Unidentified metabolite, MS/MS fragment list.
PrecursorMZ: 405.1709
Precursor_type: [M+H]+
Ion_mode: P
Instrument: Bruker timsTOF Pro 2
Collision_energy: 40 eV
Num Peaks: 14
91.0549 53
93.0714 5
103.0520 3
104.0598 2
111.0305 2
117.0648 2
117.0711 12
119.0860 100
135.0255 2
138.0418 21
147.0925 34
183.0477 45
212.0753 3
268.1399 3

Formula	C18H24N6O3S
Groups	sulfonamide; benzene ring
Smiles	CC(C)CC(NS(=O)(=O)c1ccc(C(C)C)cc1)c1nc(-c2nnc[nH]2)no1
